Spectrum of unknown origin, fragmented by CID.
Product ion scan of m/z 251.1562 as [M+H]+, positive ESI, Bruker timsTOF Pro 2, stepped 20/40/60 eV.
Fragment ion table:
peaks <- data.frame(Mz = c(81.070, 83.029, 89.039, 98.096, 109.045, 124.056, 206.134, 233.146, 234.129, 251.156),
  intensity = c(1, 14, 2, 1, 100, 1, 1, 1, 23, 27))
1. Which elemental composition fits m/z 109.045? C7H6F+
2. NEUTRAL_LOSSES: H3N (ammonia) to 234.129
3. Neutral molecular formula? C14H19FN2O
4. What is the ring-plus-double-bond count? 6
5. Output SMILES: NC(=O)C1CCCCC1NCc1ccccc1F
